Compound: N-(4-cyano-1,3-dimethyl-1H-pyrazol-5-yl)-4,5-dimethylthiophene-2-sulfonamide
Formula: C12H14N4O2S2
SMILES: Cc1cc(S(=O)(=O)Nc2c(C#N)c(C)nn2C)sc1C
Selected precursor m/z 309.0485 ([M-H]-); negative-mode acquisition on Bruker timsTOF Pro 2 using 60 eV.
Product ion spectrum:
**intense (>30%)** 133.052 [C6H5N4-], 111.027 [C6H7S-], 90.009
**moderate (5-30%)** 106.041 [C5H4N3-], 96.003 [C5H4S-], 70.995
**faint (<5%)** 167.002 [C5H3N4OS-], 120.045, 77.965 [NO2S-]
CCS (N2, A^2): 166.8
